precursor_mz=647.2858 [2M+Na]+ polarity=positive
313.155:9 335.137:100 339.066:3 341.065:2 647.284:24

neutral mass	312.1474
formula	C18H20N2O3
fragments	335.137 C18H20N2NaO3+
instrument	Bruker timsTOF Pro 2
collision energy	20 eV
ccs	247.1
